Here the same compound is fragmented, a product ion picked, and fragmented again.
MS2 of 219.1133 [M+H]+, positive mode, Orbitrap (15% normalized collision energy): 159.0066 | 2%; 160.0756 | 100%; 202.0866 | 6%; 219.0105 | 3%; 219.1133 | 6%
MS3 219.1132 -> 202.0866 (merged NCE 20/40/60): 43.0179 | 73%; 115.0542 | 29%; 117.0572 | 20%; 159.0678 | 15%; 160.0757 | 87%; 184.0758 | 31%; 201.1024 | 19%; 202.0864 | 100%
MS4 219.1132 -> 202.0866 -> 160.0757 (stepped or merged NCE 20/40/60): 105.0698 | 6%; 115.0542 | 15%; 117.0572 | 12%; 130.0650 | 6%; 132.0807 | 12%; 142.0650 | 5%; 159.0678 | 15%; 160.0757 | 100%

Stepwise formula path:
C12H15N2O2+ -(H3N)-> C12H12NO2+ -(C2H2O)-> C10H10NO+
Question: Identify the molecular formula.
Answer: C12H14N2O2
Question: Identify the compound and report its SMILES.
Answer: c12ccc(O)cc1c(CCNC(C)=O)c[nH]2
Question: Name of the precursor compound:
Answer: N-Acetyl-5-hydroxytryptamine
Question: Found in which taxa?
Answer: Homo sapiens
